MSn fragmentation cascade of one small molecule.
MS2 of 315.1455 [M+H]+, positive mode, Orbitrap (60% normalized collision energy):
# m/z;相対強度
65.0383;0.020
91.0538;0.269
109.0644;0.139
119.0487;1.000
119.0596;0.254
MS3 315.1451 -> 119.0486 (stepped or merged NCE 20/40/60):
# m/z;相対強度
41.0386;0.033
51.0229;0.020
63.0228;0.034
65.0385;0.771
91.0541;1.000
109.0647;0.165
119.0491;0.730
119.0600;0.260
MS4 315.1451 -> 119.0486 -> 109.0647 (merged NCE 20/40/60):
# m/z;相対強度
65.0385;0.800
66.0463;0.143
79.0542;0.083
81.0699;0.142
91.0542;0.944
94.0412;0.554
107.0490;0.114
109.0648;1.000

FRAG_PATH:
C16H19N4O3+ -(C8H12N4O2)-> C8H7O+
Question: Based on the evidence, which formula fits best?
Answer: C16H18N4O3
Question: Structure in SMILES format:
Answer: c1cnc(NC(=O)c2ccc(C)cc2)c(C(=O)NCCOC)n1
Question: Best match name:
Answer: N-(2-METHOXYETHYL)-3-(4-METHYLBENZAMIDO)PYRAZINE-2-CARBOXAMIDE
